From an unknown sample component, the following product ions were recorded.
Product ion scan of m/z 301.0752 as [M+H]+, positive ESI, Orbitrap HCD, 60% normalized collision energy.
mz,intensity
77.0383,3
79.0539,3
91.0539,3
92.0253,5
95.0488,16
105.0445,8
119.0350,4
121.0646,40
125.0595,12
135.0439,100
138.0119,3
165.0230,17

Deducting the [M+H]+ adduct from the precursor gives 301.0752 - 1.0073 = 300.0679 Da.
For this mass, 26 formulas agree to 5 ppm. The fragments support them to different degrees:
C14H12N4O2S -0.6 ppm, 100%
C13H14ClFN2O3 +0.8 ppm, 98%
C11H10F2N4O4 +3.0 ppm, 100%
C11H13FN4O3S -4.4 ppm, 100%
Candidates C14H12N4O2S and C11H10F2N4O4 share identical fragment coverage; final call C14H12N4O2S (-0.6 ppm, RDBE 11).
So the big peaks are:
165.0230 C6H5N4S+, loss of C8H8O2
135.0439 C8H7O2+, loss of C6H6N4S; methylenedioxybenzyl or methoxybenzoyl
121.0646 C8H9O+, loss of C6H4N4OS
119.0350 C5H3N4+, loss of C9H10O2S
95.0488 C6H7O+, loss of C8H6N4OS
91.0539 C7H7+, loss of C7H6N4O2S
79.0539 C6H7+, loss of C8H6N4O2S
77.0383 C6H5+, loss of C8H8N4O2S; phenyl
Likely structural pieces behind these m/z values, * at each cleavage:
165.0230 *CSc1ncnc2nc[nH]c12
135.0439 *C(=O)c1ccc(OC)cc1
121.0646 *CC(=O)c1ccc(*)cc1
119.0350 *c1ncnc2nc[nH]c12
The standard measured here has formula C14H12N4O2S and structure COc1ccc(C(=O)CSc2ncnc3nc[nH]c23)cc1.
